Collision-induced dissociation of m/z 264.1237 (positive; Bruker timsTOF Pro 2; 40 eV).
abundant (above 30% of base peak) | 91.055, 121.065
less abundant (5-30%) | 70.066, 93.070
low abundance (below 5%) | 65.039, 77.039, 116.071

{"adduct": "[M+H]+", "formula": "C14H17NO4", "groups": "carboxylic acid; amide; methoxy; benzene ring", "smiles": "COc1ccccc1CC(=O)N(CC(=O)O)C1CC1"}
